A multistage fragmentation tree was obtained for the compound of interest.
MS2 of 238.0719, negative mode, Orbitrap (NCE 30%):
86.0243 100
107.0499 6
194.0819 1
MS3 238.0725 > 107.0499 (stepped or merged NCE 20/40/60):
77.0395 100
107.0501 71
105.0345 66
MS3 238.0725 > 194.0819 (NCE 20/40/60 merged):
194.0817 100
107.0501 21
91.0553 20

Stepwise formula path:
C11H12NO5- -(C4H5NO4)-> C7H7O-
C11H12NO5- -(CO2)-> C10H12NO3-
1. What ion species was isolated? [M-H]-
2. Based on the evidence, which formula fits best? C11H13NO5
3. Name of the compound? Dl-tboa
4. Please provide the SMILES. NC(C(=O)O)C(OCc1ccccc1)C(=O)O
